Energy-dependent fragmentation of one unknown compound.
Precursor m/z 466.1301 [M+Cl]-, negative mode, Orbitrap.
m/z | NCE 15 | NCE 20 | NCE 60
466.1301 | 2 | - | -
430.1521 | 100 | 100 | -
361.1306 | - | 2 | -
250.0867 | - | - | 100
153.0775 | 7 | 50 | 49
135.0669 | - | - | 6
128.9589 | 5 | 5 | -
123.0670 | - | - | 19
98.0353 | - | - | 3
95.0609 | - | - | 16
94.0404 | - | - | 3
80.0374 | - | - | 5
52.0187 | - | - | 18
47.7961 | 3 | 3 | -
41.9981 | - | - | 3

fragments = 430.1521 C23H20N5O4-; 153.0775 C6H9N4O-; 123.0670 C5H7N4-; 52.0187 C3H2N-
formula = C23H21N5O4
smiles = COC(=O)c1cccc(C#Cc2cccc(NC(=O)N3CCn4nnc(CO)c4C3)c2)c1
